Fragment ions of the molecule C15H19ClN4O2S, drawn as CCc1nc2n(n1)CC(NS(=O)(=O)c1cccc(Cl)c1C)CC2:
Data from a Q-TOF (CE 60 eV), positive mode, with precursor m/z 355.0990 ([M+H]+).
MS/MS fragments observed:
(165.1142, 7),
(151.0993, 7),
(150.1039, 19),
(148.0877, 8),
(138.1035, 55),
(137.0830, 11),
(136.0881, 6),
(135.0800, 4),
(134.0723, 4),
(126.1028, 6),
(125.0160, 34),
(124.0880, 95),
(111.0798, 100),
(110.0720, 5),
(109.0643, 5),
(99.0000, 4),
(96.0561, 12),
(95.0611, 4),
(89.0390, 5),
(78.0341, 3)
CCS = 180.0
